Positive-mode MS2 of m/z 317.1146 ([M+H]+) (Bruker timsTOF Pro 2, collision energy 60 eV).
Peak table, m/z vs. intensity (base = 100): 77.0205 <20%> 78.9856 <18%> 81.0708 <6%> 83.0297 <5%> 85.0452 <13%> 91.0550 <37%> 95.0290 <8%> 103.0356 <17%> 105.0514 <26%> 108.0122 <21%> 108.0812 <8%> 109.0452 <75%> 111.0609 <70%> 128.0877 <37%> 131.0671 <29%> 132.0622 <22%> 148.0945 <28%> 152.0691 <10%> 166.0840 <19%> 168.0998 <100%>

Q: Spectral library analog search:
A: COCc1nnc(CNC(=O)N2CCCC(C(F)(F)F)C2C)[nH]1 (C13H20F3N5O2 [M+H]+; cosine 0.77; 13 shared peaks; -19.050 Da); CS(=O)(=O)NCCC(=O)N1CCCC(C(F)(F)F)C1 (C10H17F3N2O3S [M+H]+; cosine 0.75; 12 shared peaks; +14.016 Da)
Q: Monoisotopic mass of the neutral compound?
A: 316.1068
Q: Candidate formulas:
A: C11H19F3N2O3S (+1.5 ppm), C16H22ClFOS (+2.9 ppm), C13H18ClFN4O2 (-9.2 ppm); 59 CHNOPSFCl formulas within 10 ppm
Q: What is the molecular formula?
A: C11H19F3N2O3S
Q: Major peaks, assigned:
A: 168.0998 C7H13F3N+, 148.0945 C7H12F2N+, 131.0671 C7H9F2+, 128.0877 C7H11FN+, 111.0609 C7H8F+
Q: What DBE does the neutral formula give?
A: 2
Q: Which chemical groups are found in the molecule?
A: amide, sulfonamide, piperidine, trifluoromethyl
Q: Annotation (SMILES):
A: CC1C(C(F)(F)F)CCCN1C(=O)CCNS(C)(=O)=O
Q: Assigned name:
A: N-{3-[2-methyl-3-(trifluoromethyl)piperidin-1-yl]-3-oxopropyl}methanesulfonamide
